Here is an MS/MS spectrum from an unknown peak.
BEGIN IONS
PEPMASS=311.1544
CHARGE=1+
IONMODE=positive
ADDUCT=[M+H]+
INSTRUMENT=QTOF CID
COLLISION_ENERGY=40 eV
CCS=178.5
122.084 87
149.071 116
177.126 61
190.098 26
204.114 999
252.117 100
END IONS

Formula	C14H22N4O2S
Smiles	CNC(=O)C(CCSC)NC(=O)c1cnc2n1CCCC2
Name	(2S)-2-({5H,6H,7H,8H-imidazo[1,2-a]pyridin-3-yl}formamido)-N-methyl-4-(methylsulfanyl)butanamide
